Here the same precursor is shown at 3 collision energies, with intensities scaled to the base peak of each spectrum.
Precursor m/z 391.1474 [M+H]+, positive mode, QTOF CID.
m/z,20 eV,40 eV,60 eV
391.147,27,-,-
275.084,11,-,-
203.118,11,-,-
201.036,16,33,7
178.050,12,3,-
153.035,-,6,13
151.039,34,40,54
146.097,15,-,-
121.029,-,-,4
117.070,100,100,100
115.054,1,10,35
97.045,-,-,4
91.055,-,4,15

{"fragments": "275.084 C11H13F2N2O4+, 203.118 C12H15N2O+, 201.036 C9H7F2O3+, 178.050 C9H8NO3+, 153.035 C8H6FO2+, 151.039 C8H7O3+, 146.097 C10H12N+, 117.070 C9H9+", "formula": "C20H20F2N2O4", "smiles": "CN(C(=O)NCc1cc2c(cc1OC(F)F)OCO2)C1CCc2ccccc21"}
